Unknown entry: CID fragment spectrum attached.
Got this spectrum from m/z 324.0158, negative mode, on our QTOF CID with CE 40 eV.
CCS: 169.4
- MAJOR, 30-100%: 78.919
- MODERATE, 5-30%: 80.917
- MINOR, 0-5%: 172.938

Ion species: [M-H]-. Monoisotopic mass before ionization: 325.0226. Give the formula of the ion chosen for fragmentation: C13H12BrFN3O-. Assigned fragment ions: 78.919 Br-. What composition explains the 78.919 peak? Br-. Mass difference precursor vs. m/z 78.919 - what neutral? C13H12FN3O. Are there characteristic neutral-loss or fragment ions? 78.919 = bromide. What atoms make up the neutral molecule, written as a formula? C13H13BrFN3O. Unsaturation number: 8. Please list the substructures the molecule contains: amide; benzene ring; pyrazole; aryl fluoride; aryl bromide. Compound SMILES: CCn1cc(CNC(=O)c2cc(F)cc(Br)c2)cn1.
